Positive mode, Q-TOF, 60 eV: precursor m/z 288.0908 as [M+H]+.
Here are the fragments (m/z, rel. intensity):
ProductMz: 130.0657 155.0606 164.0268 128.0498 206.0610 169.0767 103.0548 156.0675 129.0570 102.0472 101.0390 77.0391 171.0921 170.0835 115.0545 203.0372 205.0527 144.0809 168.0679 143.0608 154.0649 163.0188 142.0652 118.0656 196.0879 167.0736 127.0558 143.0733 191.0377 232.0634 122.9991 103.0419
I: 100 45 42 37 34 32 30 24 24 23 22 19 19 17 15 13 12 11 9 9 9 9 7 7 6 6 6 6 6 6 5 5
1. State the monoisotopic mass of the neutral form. 287.0825
2. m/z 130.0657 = C9H8N+
3. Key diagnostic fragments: 77.0391 = phenyl
4. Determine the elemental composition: C15H14ClN3O
5. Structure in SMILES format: C#CCNC(=O)c1ccc(-n2nc(C)c(Cl)c2C)cc1
